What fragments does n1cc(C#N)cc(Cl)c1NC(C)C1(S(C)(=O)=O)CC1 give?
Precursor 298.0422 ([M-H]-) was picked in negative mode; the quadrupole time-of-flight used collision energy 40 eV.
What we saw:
# BIG PEAKS, > 30 %
78.9864 [CH3O2S-]	151.0062 [C7H4ClN2-]	178.0177 [C8H5ClN3-]
# MID-SIZE PEAKS, 5–30 %
63.9634 [O2S-]	119.0165 [C4H7O2S-]	142.0411 [C8H4N3-]
CCS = 163.4
